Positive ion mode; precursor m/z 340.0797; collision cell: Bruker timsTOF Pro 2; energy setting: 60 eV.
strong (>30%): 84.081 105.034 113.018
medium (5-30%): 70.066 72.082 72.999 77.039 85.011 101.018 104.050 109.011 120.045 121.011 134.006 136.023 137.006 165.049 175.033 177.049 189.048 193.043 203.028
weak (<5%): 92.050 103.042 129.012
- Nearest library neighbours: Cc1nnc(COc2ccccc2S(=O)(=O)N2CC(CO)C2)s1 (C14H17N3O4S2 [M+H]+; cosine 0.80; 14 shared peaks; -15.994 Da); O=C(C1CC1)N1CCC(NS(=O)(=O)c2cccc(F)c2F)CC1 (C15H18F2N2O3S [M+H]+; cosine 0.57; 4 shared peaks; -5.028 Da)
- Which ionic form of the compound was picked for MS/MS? [M+H]+
- Formula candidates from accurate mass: C14H17N3O3S2 (+3.8 ppm), C9H15FN5O6P (-5.8 ppm), C10H17ClF3NO6 (+8.2 ppm); 91 CHNOPSFCl formulas within 10 ppm
- Neutral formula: C14H17N3O3S2
- Indicative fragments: 77.039 = phenyl, 70.066 = pyrrolinium (proline/pyrrolidine immonium)
- Ring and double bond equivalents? 8
- Detected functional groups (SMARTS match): sulfonamide, benzene ring, pyrrolidine
- Structure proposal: Cc1nnc(COc2ccccc2S(=O)(=O)N2CCCC2)s1
